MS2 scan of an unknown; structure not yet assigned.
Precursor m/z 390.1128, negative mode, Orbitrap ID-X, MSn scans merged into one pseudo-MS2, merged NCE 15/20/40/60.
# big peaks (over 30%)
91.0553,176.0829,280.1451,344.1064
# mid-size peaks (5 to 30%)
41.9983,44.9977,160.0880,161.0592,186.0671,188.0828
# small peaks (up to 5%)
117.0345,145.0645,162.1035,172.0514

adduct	[M+HCOO]-
formula	C17H19N3O3S
smiles	Cc1cc2c(cc1NC(=O)Cc1ccccc1)N(C)S(=O)(=O)N2C
